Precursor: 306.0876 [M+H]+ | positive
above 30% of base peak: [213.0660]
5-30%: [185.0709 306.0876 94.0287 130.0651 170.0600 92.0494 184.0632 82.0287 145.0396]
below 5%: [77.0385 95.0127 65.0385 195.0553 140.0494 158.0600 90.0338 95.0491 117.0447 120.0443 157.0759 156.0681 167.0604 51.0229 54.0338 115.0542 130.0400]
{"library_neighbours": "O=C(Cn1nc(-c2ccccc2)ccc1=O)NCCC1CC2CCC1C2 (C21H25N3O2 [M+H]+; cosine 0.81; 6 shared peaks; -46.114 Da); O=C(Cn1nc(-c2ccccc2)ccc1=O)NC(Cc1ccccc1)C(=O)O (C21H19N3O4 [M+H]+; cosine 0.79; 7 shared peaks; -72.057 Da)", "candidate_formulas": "C17H11N3O3 (+0.9 ppm), C14H12FN3O4 (-2.8 ppm), C11H12N7O2P (+4.3 ppm), C8H17ClFN3O6 (+4.4 ppm); 26 CHNOPSFCl formulas within 5 ppm", "formula": "C17H11N3O3", "precursor_ion": "C17H12N3O3+", "diagnostic_ions": "77.0385 = phenyl", "groups": "benzene ring; furan; pyrimidine", "smiles": "c1ccc(-c2nc3ccccc3c(=O)n2N=Cc2ccco2)o1", "name": "2-(2-furyl)-3-[(2-furylmethylene)amino]-4(3H)-quinazolinone", "instrument": "Orbitrap ID-X, MSn scans merged into one pseudo-MS2", "collision_energy": "NCE 20/30/40/60 merged"}
